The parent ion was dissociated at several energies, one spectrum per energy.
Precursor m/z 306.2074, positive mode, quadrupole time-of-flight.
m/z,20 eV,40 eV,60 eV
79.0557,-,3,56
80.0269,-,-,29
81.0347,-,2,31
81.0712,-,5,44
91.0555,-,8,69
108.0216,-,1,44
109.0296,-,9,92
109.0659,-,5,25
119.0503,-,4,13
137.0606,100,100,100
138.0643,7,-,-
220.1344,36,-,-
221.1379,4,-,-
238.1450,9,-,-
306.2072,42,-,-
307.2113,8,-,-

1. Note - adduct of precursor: [M+H]+
2. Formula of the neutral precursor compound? C18H27NO3
3. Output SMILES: CCCc1occc1C(=O)N1CCC(OC2CCCC2)CC1
